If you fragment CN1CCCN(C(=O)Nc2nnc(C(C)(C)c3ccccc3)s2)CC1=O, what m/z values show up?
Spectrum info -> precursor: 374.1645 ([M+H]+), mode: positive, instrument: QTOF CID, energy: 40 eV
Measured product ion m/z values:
Abundant (30-100%): 119.0863 [C9H11+] 246.0698 [C12H12N3OS+]
Less abundant (5-30%): 91.0548 101.1079 [C5H13N2+] 127.0874 [C6H11N2O+] 127.9920 [C3H2N3OS+] 129.1030 [C6H13N2O+] 248.0672
CCS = 190.7
